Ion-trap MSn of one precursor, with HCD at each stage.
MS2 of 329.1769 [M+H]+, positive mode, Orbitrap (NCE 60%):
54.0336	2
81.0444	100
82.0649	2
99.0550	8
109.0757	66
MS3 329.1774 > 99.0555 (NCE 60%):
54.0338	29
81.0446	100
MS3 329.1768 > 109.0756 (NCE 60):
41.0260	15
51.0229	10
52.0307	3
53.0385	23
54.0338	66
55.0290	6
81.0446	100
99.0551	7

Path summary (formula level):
C18H22FN4O+ -(C12H13FN2O)-> C6H9N2+
formula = C18H21FN4O
smiles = CCn1nccc1CN1CCC(c2noc3cc(F)ccc23)CC1
